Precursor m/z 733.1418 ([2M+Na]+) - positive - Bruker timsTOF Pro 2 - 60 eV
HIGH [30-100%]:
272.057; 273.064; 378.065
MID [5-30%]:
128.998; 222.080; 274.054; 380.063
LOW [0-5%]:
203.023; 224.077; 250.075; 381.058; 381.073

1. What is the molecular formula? C15H18ClN3O3S
2. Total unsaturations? 8
3. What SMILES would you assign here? Cn1c(NC(=O)C(C)(C)S(=O)(=O)C2CC2)nc2cccc(Cl)c21
